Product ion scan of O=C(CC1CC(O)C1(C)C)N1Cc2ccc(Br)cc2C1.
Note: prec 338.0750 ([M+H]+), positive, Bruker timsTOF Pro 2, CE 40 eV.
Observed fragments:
INTENSE, over 30%: 223.971 / 117.058. MODERATE, 5 to 30%: 195.976 / 197.989 / 168.965 / 196.960. FAINT, up to 5%: 145.053 / 95.086 / 113.097.
